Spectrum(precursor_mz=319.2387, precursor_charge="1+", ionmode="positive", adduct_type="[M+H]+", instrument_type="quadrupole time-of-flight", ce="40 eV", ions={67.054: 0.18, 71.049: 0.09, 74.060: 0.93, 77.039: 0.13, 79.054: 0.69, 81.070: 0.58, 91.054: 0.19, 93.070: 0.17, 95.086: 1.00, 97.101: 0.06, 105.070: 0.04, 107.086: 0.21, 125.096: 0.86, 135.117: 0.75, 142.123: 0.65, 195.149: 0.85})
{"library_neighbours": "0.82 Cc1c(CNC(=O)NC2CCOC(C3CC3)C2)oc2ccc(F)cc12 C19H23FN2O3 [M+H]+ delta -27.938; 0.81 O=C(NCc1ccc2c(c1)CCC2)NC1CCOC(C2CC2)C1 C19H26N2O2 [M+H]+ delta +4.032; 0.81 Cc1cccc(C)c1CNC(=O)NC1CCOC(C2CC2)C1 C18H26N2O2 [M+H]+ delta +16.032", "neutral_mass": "318.2307", "formula": "C19H30N2O2", "rdbe": "6", "smiles": "O=C(NC1CCOC2(CCC2)C1)NC1CC2CC1C1CCCC21"}
